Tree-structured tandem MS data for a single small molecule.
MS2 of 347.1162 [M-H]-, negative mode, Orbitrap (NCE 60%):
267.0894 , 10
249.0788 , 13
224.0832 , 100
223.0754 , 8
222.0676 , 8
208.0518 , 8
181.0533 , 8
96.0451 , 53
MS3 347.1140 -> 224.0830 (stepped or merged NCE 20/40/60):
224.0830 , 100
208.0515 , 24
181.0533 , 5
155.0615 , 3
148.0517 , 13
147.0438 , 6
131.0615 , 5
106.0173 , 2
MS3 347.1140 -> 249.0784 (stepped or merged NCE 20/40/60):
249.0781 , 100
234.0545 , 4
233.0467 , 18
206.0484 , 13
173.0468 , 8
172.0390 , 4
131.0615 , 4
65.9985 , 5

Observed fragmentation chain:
C19H15N4O3- -(C6H5NO2)-> C13H10N3O-
C19H15N4O3- -(C5H6O2)-> C14H9N4O-
Formula: C19H16N4O3
Smiles: Cc1nn(-c2ccccc2)c2[nH]cc(C(=O)NCc3ccco3)c(=O)c12
